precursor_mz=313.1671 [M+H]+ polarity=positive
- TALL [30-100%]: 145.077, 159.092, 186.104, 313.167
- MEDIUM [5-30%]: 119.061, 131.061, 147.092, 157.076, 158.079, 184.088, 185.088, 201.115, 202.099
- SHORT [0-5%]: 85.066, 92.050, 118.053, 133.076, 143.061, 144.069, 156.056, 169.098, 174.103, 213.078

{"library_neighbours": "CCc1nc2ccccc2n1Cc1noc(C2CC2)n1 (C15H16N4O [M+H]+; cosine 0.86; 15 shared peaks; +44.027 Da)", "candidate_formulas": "C8H22FN8O2P (+3.5 ppm), C17H20N4O2 (+3.8 ppm), C17H28OS2 (+5.3 ppm), C14H21F5N2 (-8.5 ppm); 30 CHNOPSFCl formulas within 10 ppm", "formula": "C17H20N4O2", "rdbe": "10", "smiles": "CCc1nc2ccccc2n1Cc1noc(C2CCOCC2)n1", "instrument": "Bruker timsTOF Pro 2", "collision_energy": "40 eV", "ccs": "177.8"}
